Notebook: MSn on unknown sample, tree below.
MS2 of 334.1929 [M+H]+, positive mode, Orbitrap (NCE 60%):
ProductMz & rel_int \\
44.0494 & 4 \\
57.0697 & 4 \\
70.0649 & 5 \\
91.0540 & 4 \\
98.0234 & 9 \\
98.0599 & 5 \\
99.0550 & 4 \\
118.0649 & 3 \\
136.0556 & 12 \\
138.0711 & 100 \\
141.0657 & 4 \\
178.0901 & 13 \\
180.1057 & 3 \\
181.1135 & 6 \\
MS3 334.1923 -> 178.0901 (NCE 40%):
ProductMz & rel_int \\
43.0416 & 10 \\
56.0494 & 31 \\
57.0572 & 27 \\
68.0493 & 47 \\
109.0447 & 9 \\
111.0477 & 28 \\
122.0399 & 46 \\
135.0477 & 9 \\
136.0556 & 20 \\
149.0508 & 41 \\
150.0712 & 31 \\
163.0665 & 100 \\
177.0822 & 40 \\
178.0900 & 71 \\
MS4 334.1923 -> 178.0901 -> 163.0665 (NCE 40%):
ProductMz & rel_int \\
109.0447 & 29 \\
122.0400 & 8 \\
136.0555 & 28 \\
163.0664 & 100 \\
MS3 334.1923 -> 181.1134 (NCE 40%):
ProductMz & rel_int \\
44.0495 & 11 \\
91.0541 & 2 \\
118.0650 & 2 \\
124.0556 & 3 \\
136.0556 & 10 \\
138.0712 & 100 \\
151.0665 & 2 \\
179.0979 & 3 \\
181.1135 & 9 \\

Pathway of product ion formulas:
C18H25FN3O2+ -(C8H14NO2)-> C10H11FN2+ -(CH3)-> C9H8FN2+
C18H25FN3O2+ -(C8H11NO2)-> C10H14FN2+
Formula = C18H24FN3O2
Smiles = CC(C)CN1C(=O)CC(N2CCN(c3ccc(F)cc3)CC2)C1=O
